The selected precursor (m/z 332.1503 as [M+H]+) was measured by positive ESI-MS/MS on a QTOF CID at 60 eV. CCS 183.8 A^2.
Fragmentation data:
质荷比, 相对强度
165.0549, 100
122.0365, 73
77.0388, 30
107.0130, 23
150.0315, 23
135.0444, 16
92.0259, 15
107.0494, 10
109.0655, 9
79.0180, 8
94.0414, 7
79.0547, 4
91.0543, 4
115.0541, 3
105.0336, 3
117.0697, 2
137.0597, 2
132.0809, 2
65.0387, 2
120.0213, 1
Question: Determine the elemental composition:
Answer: C18H21NO5
Question: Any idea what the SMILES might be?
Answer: CCOc1ccc(NC(=O)c2ccc(OC)cc2OC)cc1CO
